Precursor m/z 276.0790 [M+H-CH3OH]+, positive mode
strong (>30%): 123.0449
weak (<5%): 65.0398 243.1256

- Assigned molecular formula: C16H18ClNO3
- Formula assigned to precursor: C15H15ClNO2+
- Structure, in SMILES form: C(=O)(NCC(OC)c1ccc(Cl)cc1)c1c(C)coc1C
- Instrument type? Bruker timsTOF Pro 2
- Which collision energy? 60 eV
